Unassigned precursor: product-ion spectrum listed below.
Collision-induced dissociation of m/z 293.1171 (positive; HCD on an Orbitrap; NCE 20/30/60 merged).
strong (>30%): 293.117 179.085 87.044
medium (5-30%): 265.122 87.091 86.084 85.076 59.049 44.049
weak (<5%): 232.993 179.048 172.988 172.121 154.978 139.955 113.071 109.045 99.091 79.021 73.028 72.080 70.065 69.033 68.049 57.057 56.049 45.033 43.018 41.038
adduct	[M+H]+
neutral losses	CO (carbon monoxide) to 265.122
formula	C11H20N2O5S
groups	amide; sulfonamide; piperazine
smiles	CCS(=O)(=O)N1CCN(C(=O)C2COCCO2)CC1
